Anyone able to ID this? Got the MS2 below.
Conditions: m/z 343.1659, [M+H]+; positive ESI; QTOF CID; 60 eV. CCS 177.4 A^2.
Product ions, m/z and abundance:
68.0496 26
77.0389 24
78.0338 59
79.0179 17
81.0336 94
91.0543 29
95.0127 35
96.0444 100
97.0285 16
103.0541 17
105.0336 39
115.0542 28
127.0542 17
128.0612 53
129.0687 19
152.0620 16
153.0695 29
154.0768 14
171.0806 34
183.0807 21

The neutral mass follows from [M+H]+ as 343.1659 - 1.0073 = 342.1586 Da.
56 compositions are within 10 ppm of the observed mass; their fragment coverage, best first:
C19H22N2O4 +1.9 ppm, 100%
C17H19FN6O -5.3 ppm, 98%
C12H19FN8O3 +6.5 ppm, 96%
C12H22N8O2S -0.1 ppm, 95%
C20H18N6 -2.0 ppm, 93%
The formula C19H22N2O4 best accounts for the observed fragments, at +1.9 ppm and RDBE 10.
Interpreting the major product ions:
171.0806 C12H11O+, loss of C7H12N2O3
128.0612 C10H8+, loss of C9H15N2O4
115.0542 C9H7+, loss of C10H16N2O4
105.0336 C7H5O+, loss of C12H18N2O3
96.0444 C5H6NO+, loss of C14H17NO3
95.0127 C5H3O2+, loss of C14H20N2O2
91.0543 C7H7+, loss of C12H16N2O4; benzyl/tropylium
81.0336 C5H5O+, loss of C14H18N2O3
78.0338 C5H4N+, loss of C14H19NO4
The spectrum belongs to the C19H22N2O4 compound CC(=O)NCc1ccc(C(=O)N2CC(c3ccccc3)OCC2C)o1.
